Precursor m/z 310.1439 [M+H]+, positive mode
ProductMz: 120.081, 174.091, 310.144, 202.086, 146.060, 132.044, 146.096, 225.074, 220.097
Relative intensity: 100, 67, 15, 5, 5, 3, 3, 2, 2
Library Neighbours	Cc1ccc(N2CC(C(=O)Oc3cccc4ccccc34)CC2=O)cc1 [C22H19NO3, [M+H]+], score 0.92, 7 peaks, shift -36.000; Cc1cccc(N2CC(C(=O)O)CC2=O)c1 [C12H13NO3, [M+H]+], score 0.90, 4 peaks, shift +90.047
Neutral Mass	309.1365
Candidate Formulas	C19H19NO3 (+0.4 ppm), C12H19N7OS (-1.8 ppm), C14H22F3NOS (-2.6 ppm), C13H25Cl2N3O (-2.7 ppm), C14H28ClNS2 (+4.7 ppm); 17 CHNOPSFCl formulas within 5 ppm
Formula	C19H19NO3
Fragments	202.086 C12H12NO2+; 174.091 C11H12NO+; 146.060 C9H8NO+; 132.044 C8H6NO+; 120.081 C8H10N+
Smiles	C1(C(=O)Oc2ccc(C)cc2)CC(=O)N(c2ccc(C)cc2)C1
Name	4-methylphenyl 1-(4-methylphenyl)-5-oxopyrrolidine-3-carboxylate
Instrument	Orbitrap ID-X
Collision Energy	30% (normalized)
